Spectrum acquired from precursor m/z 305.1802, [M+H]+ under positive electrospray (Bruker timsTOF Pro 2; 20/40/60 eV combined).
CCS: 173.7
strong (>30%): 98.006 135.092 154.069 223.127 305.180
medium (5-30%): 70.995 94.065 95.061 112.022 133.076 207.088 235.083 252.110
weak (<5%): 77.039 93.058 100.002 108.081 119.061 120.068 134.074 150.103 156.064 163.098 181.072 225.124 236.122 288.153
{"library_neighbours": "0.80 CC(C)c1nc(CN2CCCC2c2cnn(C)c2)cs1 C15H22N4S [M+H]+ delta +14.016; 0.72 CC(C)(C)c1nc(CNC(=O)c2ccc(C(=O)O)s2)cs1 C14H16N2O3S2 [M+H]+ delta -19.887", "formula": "C16H24N4S", "smiles": "Cn1cc(C2CCCN2Cc2csc(C(C)(C)C)n2)cn1"}
